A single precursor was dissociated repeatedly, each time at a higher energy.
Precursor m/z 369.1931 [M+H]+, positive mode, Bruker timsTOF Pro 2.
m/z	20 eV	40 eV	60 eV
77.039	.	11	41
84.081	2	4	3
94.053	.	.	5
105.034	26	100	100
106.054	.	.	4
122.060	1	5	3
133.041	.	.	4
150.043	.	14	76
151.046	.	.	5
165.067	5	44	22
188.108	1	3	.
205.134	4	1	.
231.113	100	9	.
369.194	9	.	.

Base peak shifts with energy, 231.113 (C13H15N2O2+) first, then 105.034 (C7H5O+) at the top of the ramp.
{"formula": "C20H24N4O3", "smiles": "COc1ncc(C)cc1NC(=O)N1CCC(NC(=O)c2ccccc2)CC1"}
